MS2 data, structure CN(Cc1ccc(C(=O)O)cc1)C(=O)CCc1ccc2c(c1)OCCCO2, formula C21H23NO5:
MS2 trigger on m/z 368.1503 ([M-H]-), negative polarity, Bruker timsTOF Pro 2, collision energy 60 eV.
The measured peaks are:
abundant [>30%]: 121.0294, 93.0340
less abundant [5-30%]: 159.0809, 177.0914, 119.0493
low abundance [<5%]: 175.0769, 147.0817, 234.1111, 135.0450, 134.0382
